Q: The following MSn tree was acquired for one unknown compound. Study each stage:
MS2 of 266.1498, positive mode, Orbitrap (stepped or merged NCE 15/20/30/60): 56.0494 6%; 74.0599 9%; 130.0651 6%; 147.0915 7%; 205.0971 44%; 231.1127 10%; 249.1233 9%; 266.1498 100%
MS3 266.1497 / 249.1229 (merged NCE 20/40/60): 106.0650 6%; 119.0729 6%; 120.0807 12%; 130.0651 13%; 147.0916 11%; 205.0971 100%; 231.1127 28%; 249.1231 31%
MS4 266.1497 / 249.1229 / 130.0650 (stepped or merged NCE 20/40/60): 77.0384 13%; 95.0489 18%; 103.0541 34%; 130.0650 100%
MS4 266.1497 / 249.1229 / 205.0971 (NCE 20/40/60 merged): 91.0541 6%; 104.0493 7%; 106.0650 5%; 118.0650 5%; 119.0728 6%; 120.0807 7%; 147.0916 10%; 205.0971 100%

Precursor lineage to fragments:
C13H20N3O3+, minus H3N gives C13H17N2O3+, minus C4H9NO3 gives C9H8N+
C13H20N3O3+, minus H3N gives C13H17N2O3+, minus C2H4O gives C11H13N2O2+
What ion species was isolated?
[M+H]+
Elemental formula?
C13H19N3O3
In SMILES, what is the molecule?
NCC(O)CNc1ccc(N2CCOCC2=O)cc1
Assigned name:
4-[4-[[(2S)-3-amino-2-hydroxypropyl]amino]phenyl]morpholin-3-one
